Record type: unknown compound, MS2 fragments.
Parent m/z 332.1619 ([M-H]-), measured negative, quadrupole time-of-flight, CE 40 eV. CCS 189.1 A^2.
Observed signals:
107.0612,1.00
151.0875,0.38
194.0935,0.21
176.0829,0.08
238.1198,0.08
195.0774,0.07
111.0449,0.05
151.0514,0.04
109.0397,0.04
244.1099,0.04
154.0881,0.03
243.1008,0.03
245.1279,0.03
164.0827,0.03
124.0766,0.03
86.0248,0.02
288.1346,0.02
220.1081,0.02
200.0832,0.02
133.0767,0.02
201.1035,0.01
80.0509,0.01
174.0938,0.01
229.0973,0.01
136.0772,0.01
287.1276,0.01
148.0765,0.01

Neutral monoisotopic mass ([M-H]-): 332.1619 + 1.0073 = 333.1692 Da
Only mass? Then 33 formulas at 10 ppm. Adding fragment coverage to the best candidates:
C17H23N3O4 +1.0 ppm, 100%
C10H20FN9O3 +5.6 ppm, 100%
C13H19N9O2 +9.0 ppm, 100%
Candidates C17H23N3O4 and C13H19N9O2 explain the spectrum equally; C17H23N3O4 is correct (+1.0 ppm, RDBE 8).
Fragment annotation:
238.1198 C11H16N3O3-, loss of C6H6O
194.0935 C9H12N3O2-, loss of C8H10O2
176.0829 C9H10N3O-, loss of C8H12O3
151.0875 C8H11N2O-, loss of C9H11NO3
107.0612 C6H7N2-, loss of C11H15NO4
Interpreted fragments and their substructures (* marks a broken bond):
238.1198 *N(CCO)C(=O)c1n[nH]c2c1CC(C)OC2C
194.0935 *N(*)C(=O)c1n[nH]c2c1CC(C)OC2C
151.0875 *c1n[nH]c2c1CC(C)OC2C
Conclusion: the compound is c12c(C(=O)N(CCO)Cc3ccc(C)o3)n[nH]c1C(C)OC(C)C2, formula C17H23N3O4.
